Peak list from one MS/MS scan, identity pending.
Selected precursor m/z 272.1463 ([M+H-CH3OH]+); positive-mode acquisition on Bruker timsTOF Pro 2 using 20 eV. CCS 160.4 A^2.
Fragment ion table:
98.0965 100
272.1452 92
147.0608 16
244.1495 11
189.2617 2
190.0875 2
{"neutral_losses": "CO (carbon monoxide) to 244.1495", "formula": "C15H23F2NO3", "smiles": "COC(=O)C(C)N(C(=O)C1CCC(F)(F)CC1)C1CCC1", "name": "methyl 2-[N-cyclobutyl-1-(4,4-difluorocyclohexyl)formamido]propanoate"}
